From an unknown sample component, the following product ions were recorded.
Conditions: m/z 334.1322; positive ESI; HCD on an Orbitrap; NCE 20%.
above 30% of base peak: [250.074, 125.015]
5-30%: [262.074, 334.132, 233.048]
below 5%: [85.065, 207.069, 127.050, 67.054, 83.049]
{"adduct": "[M+H]+", "formula": "C17H20ClN3O2", "groups": "amide; benzene ring; pyrazole; aryl chloride", "smiles": "Cc1cc(C(=O)NCc2ccccc2Cl)n(C2CCOCC2)n1"}
